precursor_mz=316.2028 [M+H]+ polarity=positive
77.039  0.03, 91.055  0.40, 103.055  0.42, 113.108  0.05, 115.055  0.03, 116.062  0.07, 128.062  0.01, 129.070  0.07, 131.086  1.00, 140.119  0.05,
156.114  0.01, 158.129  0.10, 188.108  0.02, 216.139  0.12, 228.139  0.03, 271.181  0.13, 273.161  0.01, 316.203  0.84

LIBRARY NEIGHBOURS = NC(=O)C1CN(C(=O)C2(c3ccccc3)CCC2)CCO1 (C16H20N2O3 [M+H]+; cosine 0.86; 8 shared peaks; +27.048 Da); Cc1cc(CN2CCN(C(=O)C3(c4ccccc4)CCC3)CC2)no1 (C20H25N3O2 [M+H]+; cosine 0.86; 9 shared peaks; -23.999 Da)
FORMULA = C18H25N3O2
DIAGNOSTIC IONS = 77.039 = phenyl
SMILES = c1ccccc1C1(C(=O)N2CCCN(CC(N)=O)CC2)CCC1
NAME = 2-[4-(1-phenylcyclobutanecarbonyl)-1,4-diazepan-1-yl]acetamide
INSTRUMENT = Bruker timsTOF Pro 2
COLLISION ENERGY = 20/40/60 eV combined
CCS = 172.5
